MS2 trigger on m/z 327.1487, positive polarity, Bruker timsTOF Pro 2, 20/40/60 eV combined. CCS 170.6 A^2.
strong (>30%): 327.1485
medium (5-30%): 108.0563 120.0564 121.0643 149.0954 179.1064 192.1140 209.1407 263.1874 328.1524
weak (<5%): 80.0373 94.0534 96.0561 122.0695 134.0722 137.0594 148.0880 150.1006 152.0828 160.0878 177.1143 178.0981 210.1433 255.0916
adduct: [M+H]+
neutral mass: 326.1413
formula: C14H22N4O3S
smiles: N(CC1CC(OC)CN1c1ccncn1)S(=O)(=O)CC1CC1
name: 1-cyclopropyl-N-{[(2R,4R)-4-methoxy-1-(pyrimidin-4-yl)pyrrolidin-2-yl]methyl}methanesulfonamide
